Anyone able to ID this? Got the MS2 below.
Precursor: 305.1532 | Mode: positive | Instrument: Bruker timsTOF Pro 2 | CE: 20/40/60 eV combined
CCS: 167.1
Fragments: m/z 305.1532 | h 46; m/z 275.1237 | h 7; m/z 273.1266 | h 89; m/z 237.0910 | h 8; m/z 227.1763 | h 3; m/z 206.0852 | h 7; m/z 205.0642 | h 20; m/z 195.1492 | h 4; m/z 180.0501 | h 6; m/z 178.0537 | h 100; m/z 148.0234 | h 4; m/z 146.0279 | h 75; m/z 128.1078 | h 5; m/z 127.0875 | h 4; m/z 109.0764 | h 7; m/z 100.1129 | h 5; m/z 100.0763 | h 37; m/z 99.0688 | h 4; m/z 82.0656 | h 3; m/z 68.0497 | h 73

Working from [M+H]+: M = 305.1532 - 1.0073 = 304.1459 Da.
Tolerance 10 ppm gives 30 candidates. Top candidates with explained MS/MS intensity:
C13H24N2O4S +0.8 ppm, 96%
C14H17FN6O +3.7 ppm, 96%
C9H20N8O2S +9.6 ppm, 98%
The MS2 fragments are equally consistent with C13H24N2O4S and with C9H20N8O2S; C13H24N2O4S is the formula (+0.8 ppm, RDBE 3).
Fragment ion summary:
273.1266 C12H21N2O3S+, loss of methanol (CH4O)
237.0910 C8H17N2O4S+, loss of C5H8
205.0642 C7H13N2O3S+, loss of C6H12O
178.0537 C6H12NO3S+, loss of C7H13NO
146.0279 C5H8NO2S+, loss of C8H17NO2
100.0763 C5H10NO+, loss of C8H15NO3S
68.0497 C4H6N+, loss of C9H19NO4S
Everything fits COC1CC(C(=O)N(C)CC2CCC2)N(S(C)(=O)=O)C1, a C13H24N2O4S molecule.
